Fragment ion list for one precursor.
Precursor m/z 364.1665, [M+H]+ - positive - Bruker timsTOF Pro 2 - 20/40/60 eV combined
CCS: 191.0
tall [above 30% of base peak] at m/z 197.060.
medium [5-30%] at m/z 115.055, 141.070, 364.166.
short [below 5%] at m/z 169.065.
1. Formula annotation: C21H21N3O3
2. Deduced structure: Cc1noc(C2CCCN(C(=O)c3ccc(Oc4ccccc4)cc3)C2)n1
